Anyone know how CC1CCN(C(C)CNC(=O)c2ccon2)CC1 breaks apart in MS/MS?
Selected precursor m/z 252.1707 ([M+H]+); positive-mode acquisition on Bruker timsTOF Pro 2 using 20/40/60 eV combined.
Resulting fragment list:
MAJOR, over 30%: 252.1712 [C13H22N3O2+],153.0667 [C7H9N2O2+],100.1129 [C6H14N+],96.0088 [C4H2NO2+]
MODERATE, 5 to 30%: 140.1441 [C9H18N+],135.0560 [C7H7N2O+],84.0448 [C4H6NO+]
MINOR, up to 5%: 126.1285 [C8H16N+],95.0247 [C4H3N2O+]
Ion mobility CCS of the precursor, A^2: 156.0
